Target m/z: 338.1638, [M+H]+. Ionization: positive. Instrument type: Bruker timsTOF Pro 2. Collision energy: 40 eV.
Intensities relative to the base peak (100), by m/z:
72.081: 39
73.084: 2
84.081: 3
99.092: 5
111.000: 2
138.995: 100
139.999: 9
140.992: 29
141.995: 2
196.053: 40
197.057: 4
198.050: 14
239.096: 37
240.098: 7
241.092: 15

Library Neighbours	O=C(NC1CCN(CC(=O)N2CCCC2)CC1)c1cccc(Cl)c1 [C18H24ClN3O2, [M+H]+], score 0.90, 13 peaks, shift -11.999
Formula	C17H24ClN3O2
Diagnostic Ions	72.081 = valine immonium
Smiles	CC(C)C(N)C(=O)N1CCCN(C(=O)c2ccccc2Cl)CC1
